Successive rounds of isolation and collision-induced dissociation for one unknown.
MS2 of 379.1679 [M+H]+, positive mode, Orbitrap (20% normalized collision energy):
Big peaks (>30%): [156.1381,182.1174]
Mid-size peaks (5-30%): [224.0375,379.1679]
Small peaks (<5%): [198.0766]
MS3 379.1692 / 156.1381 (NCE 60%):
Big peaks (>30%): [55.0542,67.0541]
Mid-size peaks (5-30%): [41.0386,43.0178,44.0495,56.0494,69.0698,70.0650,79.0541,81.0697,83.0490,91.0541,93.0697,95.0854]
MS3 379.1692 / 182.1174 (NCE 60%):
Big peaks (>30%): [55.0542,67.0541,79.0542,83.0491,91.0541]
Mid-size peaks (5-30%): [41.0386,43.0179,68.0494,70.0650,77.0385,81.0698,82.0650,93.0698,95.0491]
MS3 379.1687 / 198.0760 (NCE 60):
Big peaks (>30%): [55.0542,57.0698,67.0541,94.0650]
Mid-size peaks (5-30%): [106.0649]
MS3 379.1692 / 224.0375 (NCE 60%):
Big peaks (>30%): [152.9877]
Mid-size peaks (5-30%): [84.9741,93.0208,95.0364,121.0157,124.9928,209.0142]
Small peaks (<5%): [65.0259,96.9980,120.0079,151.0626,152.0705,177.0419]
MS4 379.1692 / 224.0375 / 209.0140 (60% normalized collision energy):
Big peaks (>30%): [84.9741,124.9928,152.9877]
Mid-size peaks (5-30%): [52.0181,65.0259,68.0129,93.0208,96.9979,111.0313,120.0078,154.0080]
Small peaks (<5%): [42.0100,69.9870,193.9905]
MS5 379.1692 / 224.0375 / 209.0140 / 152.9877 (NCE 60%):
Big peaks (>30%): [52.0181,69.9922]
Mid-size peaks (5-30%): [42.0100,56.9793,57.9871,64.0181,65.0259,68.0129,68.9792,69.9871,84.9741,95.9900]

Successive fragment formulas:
C19H27N2O4S+, minus C10H9NO3S gives C9H18NO+
C19H27N2O4S+, minus C9H11NO2S gives C10H16NO2+
C19H27N2O4S+, minus C9H17NO gives C10H10NO3S+, minus CH3 gives C9H7NO3S+, minus C3H4O gives C6H3NO2S+
Formula	C19H26N2O4S
Smiles	C1COc2cc(NC(=O)N3CCC(C4CCOCC4)C3)c(SC)cc2O1
